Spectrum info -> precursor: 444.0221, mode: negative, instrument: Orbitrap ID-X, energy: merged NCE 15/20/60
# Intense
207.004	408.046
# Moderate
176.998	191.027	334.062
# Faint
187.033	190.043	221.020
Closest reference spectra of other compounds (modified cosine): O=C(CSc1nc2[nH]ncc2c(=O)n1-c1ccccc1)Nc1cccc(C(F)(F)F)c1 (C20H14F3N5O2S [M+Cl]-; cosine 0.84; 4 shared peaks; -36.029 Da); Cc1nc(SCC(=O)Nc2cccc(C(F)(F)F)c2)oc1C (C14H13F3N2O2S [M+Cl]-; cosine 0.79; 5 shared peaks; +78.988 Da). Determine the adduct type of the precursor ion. [M+Cl]-. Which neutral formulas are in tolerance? C19H14ClF2NO5 (-0.4 ppm), C18H14F3N3OS2 (-0.8 ppm), C14H17ClF5NO3S (-2.7 ppm), C19H10F2N5O2P (-3.2 ppm); 115 CHNOPSFCl formulas within 5 ppm. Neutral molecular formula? C18H14F3N3OS2. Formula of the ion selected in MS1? C18H14ClF3N3OS2-. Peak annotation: 408.046 C18H13F3N3OS2-. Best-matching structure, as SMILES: FC(F)(F)c1cccc(NC(=O)CSc2ncnc3sc4c(c23)CCC4)c1.
